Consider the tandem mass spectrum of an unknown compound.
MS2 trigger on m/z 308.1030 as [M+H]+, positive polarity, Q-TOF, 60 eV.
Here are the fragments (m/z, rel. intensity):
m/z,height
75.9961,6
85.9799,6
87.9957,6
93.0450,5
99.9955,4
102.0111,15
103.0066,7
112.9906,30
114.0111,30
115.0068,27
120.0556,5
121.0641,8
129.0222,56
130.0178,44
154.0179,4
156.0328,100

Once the [M+H]+ adduct is accounted for, M = 308.1030 - 1.0073 = 307.0957 Da.
Taking C12H14ClN7O from the 48 candidates at 10 ppm (+2.9 ppm error, RDBE 9).
Formulas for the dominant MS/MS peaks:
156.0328 C6H7ClN3+, loss of C6H8N4O
154.0179 C6H5ClN3+, loss of C6H10N4O
130.0178 C4H5ClN3+, loss of C8H10N4O
120.0556 C6H6N3+, loss of C6H9ClN4O
115.0068 C4H4ClN2+, loss of C8H11N5O
112.9906 C4H2ClN2+, loss of C8H13N5O
93.0450 C5H5N2+, loss of C7H10ClN5O
Identified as CN1CCn2c(CN(C)c3ncc(Cl)cn3)nnc2C1=O (molecular formula C12H14ClN7O).
